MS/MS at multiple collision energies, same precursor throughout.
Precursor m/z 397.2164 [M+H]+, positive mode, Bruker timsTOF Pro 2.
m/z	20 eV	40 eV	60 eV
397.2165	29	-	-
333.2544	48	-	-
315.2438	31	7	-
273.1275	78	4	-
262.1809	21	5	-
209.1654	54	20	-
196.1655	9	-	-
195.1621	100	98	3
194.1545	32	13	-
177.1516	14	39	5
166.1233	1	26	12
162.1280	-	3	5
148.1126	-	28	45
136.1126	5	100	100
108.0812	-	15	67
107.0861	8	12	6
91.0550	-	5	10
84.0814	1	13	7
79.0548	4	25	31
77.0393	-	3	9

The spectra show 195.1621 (C12H21NO+) as the strongest signal at low energy, with 136.1126 (C9H14N+) taking its place at high energy.
Formula: C20H32N2O4S
Smiles: CC1(C)CN(S(=O)(=O)Cc2cc(C(C)(C)C)on2)CC2(CC3CCC2C3)O1
